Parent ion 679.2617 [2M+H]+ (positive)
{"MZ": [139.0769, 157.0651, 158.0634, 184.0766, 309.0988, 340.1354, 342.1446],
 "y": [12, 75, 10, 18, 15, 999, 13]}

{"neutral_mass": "339.1271", "formula": "C20H18FNO3", "precursor_ion": "C40H37F2N2O6+", "groups": "carboxylic acid; amide; benzene ring; aryl fluoride", "smiles": "C(=O)(NC(C(=O)O)c1ccc(F)c(C)c1)C1C2Cc3ccccc3C21", "instrument": "Bruker timsTOF Pro 2", "collision_energy": "20 eV", "ccs": "262.8"}
